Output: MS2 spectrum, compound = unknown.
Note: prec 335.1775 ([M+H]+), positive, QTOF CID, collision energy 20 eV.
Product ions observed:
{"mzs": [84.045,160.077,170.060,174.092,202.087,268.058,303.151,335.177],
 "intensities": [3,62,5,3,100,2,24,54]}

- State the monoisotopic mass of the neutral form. 334.1693
- Formula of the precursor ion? C18H24FN2O3+
- Which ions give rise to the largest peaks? 303.151 C17H20FN2O2+, 202.087 C12H12NO2+, 160.077 C7H11FNO2+
- Composition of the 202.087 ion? C12H12NO2+
- Which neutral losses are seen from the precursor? CH4O (methanol) to 303.151
- Molecular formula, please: C18H23FN2O3
- How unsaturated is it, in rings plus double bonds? 8
- Detected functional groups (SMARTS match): amide, methoxy, benzene ring, indole
- Putative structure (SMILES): COCCn1c(C(=O)N2CCCOC(CF)C2)cc2ccccc21
